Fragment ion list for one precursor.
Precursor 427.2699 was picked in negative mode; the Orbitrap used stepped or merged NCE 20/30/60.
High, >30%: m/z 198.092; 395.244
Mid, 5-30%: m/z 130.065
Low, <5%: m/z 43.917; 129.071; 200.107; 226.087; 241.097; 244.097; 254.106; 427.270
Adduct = [M+HCOO]-
Formula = C23H34N4O
Smiles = CCN1CCN(CCCNC(=O)c2cc(-c3ccc(C)c(C)c3)[nH]c2C)CC1
